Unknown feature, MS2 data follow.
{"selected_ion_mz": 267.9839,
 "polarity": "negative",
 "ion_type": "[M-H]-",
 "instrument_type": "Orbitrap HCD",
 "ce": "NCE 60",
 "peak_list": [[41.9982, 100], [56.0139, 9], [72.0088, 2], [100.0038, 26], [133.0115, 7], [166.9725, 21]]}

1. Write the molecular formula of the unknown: C11H8ClNO3S
2. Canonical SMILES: O=C(O)CNC(=O)c1sc2ccccc2c1Cl
